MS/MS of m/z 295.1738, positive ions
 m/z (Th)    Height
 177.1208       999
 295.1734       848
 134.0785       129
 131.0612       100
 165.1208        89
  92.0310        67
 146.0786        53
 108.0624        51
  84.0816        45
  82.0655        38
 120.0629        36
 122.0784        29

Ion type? [M+H]+. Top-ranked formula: C15H20F2N4. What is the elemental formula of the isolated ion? C15H21F2N4+. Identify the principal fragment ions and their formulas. 177.1208 C8H15F2N2+, 134.0785 C6H10F2N+, 131.0612 C8H7N2+. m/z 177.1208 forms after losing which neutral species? C7H6N2. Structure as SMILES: FC(F)CN1CCCN(Cc2nc3ccccc3[nH]2)CC1. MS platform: Bruker timsTOF Pro 2. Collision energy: stepped 20/40/60 eV. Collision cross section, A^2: 162.5.
